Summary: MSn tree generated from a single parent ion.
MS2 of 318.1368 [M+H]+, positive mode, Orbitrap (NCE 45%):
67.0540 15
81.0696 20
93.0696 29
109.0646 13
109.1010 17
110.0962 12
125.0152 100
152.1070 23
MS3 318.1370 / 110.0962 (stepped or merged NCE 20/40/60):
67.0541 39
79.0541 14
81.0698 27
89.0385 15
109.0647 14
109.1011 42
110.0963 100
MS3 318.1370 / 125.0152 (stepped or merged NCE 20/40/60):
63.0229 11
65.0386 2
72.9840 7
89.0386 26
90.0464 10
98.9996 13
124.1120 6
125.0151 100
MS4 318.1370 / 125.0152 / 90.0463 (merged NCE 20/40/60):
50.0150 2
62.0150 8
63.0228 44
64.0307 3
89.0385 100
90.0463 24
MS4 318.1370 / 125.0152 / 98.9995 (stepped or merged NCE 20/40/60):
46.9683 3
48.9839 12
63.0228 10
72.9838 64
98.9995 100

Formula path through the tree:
C17H21ClN3O+, minus C10H9ClN2O gives C7H12N+
C17H21ClN3O+, minus C10H15N3O gives C7H6Cl+, minus Cl gives C7H6+
C17H21ClN3O+, minus C10H15N3O gives C7H6Cl+, minus C2H2 gives C5H4Cl+
Neutral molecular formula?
C17H20ClN3O
Proposed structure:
Clc1ccc(Cc2noc(CC3CC4CCC(C3)N4)n2)cc1
